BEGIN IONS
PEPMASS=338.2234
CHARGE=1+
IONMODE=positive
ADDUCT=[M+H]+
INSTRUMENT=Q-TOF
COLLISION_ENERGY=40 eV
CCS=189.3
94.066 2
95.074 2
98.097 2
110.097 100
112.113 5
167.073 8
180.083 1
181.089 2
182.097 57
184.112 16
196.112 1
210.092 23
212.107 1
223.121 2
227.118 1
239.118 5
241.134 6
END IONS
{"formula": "C21H27N3O", "smiles": "Cc1ccc2nc(C3CC3)cc(C(=O)NCC3CCCN(C)C3)c2c1"}
